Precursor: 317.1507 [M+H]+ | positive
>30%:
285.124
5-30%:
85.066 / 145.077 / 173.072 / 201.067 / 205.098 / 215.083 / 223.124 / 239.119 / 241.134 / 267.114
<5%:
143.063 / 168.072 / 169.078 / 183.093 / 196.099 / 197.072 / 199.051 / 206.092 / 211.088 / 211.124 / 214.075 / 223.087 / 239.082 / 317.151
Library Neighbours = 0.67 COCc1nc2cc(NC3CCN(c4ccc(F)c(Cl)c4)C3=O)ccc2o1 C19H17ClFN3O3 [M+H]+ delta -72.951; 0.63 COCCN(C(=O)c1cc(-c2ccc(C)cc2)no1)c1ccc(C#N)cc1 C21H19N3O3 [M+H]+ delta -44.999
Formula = C17H20N2O4
Precursor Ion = C17H21N2O4+
Fragments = 285.124 C16H17N2O3+, 215.083 C12H11N2O2+, 173.072 C10H9N2O+, 145.077 C9H9N2+, 85.066 C5H9O+
Smiles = COC(=O)c1c(NC(=O)C2CCCCO2)c2ccccc2n1C
Instrument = Bruker timsTOF Pro 2
Collision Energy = 20/40/60 eV combined
